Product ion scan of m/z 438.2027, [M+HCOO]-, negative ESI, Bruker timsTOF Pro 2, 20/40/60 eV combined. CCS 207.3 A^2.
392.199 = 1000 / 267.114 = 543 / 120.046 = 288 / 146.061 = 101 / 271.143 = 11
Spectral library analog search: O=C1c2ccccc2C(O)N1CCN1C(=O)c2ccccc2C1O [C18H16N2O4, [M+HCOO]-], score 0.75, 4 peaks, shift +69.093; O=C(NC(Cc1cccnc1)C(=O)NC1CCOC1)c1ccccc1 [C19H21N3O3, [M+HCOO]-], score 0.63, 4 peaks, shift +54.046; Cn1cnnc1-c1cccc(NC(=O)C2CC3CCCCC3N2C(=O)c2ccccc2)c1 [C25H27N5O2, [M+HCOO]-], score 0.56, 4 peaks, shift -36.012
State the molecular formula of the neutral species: C23H27N3O3
Mass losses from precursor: CH2O2 (formic acid from the adduct) to 392.199
Structural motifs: amide; benzene ring; pyrrolidine
Predicted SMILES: C(=O)(CCNC(=O)CC(NC(=O)c1ccccc1)c1ccccc1)N1CCCC1
